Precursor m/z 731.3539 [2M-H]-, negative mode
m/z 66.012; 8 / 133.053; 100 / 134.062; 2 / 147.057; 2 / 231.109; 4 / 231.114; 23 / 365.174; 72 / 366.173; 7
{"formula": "C19H22N6O2", "precursor_ion": "C38H43N12O4-", "smiles": "CCC(C)C(=O)Nc1cccc(CNC(=O)c2nc3nccc(C)n3n2)c1", "instrument": "Bruker timsTOF Pro 2", "collision_energy": "60 eV", "ccs": "263.0"}
